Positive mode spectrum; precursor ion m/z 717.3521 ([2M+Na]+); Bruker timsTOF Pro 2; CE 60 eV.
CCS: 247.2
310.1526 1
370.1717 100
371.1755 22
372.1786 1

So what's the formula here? C16H24F3N3O2
Proposed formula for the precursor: C32H48F6N6NaO4+
Which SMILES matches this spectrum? O=C(C1CCCCC1C(F)(F)F)N1CCC(N2CCNC2=O)CC1
Any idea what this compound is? 1-{1-[2-(trifluoromethyl)cyclohexanecarbonyl]piperidin-4-yl}imidazolidin-2-one
